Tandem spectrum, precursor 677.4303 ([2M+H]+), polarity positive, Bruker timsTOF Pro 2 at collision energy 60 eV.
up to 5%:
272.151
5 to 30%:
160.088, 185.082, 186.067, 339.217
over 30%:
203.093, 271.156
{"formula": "C20H26N4O", "smiles": "Cc1cc(C(=O)N(C2CCCC2)C2CCCC2)ccc1-n1cncn1"}
